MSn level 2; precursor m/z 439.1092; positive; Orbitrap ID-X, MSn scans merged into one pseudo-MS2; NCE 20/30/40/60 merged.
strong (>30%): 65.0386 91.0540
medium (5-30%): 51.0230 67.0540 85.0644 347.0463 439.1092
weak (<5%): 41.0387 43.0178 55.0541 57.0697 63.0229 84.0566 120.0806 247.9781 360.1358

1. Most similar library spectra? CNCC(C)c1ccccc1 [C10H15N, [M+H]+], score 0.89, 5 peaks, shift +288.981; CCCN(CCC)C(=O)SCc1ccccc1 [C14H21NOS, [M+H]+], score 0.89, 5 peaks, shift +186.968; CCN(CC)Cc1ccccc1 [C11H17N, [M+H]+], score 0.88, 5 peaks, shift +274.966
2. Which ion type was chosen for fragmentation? [M+H]+
3. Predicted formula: C20H23ClN2O5S
4. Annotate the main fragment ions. 347.0463 C13H16ClN2O5S+, 91.0540 C7H7+, 85.0644 C5H9O+, 67.0540 C5H7+, 65.0386 C5H5+, 57.0697 C4H9+, 51.0230 C4H3+
5. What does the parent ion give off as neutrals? C7H8 (toluene) to 347.0463
6. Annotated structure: O=C(COc1ccc(S(=O)(=O)NCc2ccccc2)cc1Cl)NCC1CCCO1
